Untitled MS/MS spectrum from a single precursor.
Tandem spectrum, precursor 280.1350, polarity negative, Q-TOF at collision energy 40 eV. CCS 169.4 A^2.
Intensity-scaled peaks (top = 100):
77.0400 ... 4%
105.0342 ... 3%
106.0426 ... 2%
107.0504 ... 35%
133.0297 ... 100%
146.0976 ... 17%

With [M-H]- as the ion type, we get M = 280.1350 + 1.0073 = 281.1423.
Q: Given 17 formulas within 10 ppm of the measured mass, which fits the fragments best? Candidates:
C15H20FNO3 -1.6 ppm, 98%
C18H19NO2 +2.5 ppm, 98%
C15H23NO2S -9.5 ppm, 98%
Result: C18H19NO2 (+2.5 ppm, RDBE 10). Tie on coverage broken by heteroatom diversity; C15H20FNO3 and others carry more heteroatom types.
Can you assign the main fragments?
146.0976 C10H12N-, loss of C8H6O2
133.0297 C8H5O2-, loss of C10H13N
107.0504 C7H7O-, loss of C11H11NO
105.0342 C7H5O-, loss of C11H13NO
77.0400 C6H5-, loss of C12H13NO2
Spectrum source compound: O=C(Cc1ccccc1O)Nc1cccc2c1CCCC2, C18H19NO2.
